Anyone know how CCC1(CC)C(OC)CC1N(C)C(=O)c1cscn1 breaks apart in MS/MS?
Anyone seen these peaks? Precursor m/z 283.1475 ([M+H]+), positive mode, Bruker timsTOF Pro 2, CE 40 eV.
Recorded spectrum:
big peaks (over 30%): 67.054 [C5H7+], 81.070 [C6H9+], 109.101 [C8H13+], 111.985 [C4H2NOS+]
mid-size peaks (5 to 30%): 65.039 [C5H5+], 69.070 [C5H9+], 71.049 [C4H7O+], 73.065 [C4H9O+], 79.054 [C6H7+], 83.990 [C3H2NS+], 85.065 [C5H9O+], 99.081 [C6H11O+], 107.086 [C8H11+], 124.112 [C8H14N+], 125.017 [C5H5N2S+], 143.028 [C5H7N2OS+]
CCS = 162.7
